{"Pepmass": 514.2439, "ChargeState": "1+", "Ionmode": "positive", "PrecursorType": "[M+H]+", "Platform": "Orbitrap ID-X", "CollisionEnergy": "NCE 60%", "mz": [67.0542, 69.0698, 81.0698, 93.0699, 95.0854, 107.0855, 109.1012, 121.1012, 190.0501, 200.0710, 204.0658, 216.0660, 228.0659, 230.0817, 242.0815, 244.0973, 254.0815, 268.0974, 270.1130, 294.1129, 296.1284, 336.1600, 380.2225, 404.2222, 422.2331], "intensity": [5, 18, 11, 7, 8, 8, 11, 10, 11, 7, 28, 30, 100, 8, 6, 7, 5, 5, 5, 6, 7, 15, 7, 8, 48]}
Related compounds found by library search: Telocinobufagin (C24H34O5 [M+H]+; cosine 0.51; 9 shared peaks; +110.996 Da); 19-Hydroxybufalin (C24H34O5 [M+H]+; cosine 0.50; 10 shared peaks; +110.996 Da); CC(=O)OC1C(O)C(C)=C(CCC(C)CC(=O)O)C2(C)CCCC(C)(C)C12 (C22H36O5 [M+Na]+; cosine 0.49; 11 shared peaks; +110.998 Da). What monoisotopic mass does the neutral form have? 513.2363. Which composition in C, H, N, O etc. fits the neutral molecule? C28H35NO8. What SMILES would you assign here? CC(C)=CCCC1(C)Oc2cc3c(c4c2C2C(O4)C(C)(O)CCC21)CN(C(CCC(=O)O)C(=O)O)C3=O.
